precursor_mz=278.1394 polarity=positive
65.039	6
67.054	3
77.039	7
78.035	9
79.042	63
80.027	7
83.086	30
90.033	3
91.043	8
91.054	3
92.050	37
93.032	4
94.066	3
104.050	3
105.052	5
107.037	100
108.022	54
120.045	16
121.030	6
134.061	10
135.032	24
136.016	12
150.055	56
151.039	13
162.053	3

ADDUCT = [M+H]+
FORMULA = C15H19NO4
SMILES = C1CCC1(CC)C(=O)Nc1ccc(C(=O)O)c(OC)c1
INSTRUMENT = Bruker timsTOF Pro 2
COLLISION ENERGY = 60 eV
CCS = 273.0
